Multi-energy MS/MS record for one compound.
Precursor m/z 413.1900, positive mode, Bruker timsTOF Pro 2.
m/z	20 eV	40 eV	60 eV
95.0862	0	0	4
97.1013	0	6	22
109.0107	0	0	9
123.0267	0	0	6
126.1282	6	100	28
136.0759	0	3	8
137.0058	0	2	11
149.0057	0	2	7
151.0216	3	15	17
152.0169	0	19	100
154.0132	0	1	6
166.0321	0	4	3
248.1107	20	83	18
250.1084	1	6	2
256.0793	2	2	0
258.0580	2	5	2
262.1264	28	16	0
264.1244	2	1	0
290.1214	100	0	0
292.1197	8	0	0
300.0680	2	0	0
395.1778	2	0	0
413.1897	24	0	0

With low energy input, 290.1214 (C16H20NO2S+) is the prominent product ion; with high energy input, 152.0169 (C7H6NOS+) is.
{"adduct": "[M+H]+", "fragments": "290.1214 C16H20NO2S+; 262.1264 C15H20NOS+; 248.1107 C14H18NOS+; 152.0169 C7H6NOS+; 151.0216 C8H7OS+; 137.0058 C7H5OS+; 126.1282 C8H16N+; 97.1013 C7H13+", "formula": "C23H28N2O3S", "smiles": "C(Sc1ccccc1C(=O)Nc1cccc(OC)c1)C(=O)NCC1CCCCC1"}
